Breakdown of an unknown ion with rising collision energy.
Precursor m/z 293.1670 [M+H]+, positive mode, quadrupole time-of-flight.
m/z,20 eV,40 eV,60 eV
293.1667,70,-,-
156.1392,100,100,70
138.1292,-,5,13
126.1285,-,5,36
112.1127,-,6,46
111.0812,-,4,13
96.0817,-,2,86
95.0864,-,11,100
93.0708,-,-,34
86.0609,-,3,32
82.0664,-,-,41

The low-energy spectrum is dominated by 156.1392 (C9H18NO+), the high-energy spectrum by 95.0864 (C7H11+).
Major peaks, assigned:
156.1392 C9H18NO+; 138.1292 C9H16N+; 126.1285 C8H16N+; 112.1127 C7H14N+; 111.0812 C7H11O+; 96.0817 C6H10N+; 95.0864 C7H11+; 82.0664 C5H8N+
Formula:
C16H21FN2O2
What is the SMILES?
CCCC1(CO)CCN(Cc2nc3ccc(F)cc3o2)C1
What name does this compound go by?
{1-[(6-fluoro-1,3-benzoxazol-2-yl)methyl]-3-propylpyrrolidin-3-yl}methanol
